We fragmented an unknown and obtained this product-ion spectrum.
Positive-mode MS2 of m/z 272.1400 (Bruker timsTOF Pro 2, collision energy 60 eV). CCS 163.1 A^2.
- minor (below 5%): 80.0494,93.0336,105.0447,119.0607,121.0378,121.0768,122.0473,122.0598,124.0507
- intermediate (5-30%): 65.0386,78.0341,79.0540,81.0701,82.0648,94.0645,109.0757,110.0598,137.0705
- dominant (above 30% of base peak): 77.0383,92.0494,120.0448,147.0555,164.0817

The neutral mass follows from [M+H]+ as 272.1400 - 1.0073 = 271.1327 Da.
18 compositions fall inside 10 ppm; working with C15H17N3O2 (+2.4 ppm; RDBE 9).
Observed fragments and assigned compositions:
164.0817 C8H10N3O+, loss of C7H8O
147.0555 C8H7N2O+, loss of C7H11NO
94.0645 C6H8N+, loss of C9H10N2O2
82.0648 C5H8N+, loss of C10H10N2O2
79.0540 C6H7+, loss of C9H11N3O2
78.0341 C5H4N+, loss of C10H14N2O2
65.0386 C5H5+, loss of C10H13N3O2
With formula C15H17N3O2, the structure that explains the spectrum is C#CCCCCC(=O)Nc1ncnc2oc(C)c(C)c12.
